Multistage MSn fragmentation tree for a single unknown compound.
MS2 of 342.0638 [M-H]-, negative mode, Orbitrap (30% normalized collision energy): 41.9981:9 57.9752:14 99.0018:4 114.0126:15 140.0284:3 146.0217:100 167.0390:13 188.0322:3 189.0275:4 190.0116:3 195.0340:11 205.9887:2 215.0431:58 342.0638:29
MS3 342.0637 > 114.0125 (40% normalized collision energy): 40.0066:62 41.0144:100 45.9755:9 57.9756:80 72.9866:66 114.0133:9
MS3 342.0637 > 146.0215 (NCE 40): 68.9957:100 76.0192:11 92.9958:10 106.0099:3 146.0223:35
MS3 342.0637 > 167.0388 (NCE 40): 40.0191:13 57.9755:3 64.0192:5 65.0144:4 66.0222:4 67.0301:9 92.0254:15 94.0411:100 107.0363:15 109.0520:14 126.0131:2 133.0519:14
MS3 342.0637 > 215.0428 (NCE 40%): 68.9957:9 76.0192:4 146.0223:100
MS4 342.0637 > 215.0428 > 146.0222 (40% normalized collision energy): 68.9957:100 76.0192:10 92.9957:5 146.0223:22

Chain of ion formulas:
C13H11F3N5OS- -(C10H7F3N2O)-> C3H4N3S-
C13H11F3N5OS- -(C7H8N4OS)-> C6H3F3N-
C13H11F3N5OS- -(C7H4F3NO)-> C6H7N4S-
{"formula": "C13H12F3N5OS", "smiles": "Cc1nnc(N2CC(NC(=O)c3ccc(C(F)(F)F)nc3)C2)s1"}
